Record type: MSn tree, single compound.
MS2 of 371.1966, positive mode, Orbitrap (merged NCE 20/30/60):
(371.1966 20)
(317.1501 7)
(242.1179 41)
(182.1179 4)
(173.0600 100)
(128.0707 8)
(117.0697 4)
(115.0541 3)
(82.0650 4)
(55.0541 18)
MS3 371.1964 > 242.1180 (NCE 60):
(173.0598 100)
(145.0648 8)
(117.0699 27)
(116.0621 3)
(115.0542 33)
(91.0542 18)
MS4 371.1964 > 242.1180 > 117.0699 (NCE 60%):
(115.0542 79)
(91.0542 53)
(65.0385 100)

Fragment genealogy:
C21H27N2O4+ -(C6H11NO2)-> C15H16NO2+ -(C6H7NO2)-> C9H9+
1. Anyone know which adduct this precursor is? [M+H]+
2. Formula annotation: C21H26N2O4
3. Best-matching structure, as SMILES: C(=O)(O)CN(CC1CC1)C1CC(NC(=O)c2coc3cc(C)c(C)cc23)C1
